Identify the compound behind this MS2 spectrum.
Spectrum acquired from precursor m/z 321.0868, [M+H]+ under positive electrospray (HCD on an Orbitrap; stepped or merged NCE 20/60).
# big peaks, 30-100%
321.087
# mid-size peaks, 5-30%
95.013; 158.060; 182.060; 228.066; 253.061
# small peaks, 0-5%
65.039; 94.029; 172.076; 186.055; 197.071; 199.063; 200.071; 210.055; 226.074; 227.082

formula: C18H12N2O4
groups: amide; phenol; benzene ring; furan
smiles: o1cccc1C(=O)Nc1ccc(-c2nc3ccccc3o2)c(O)c1
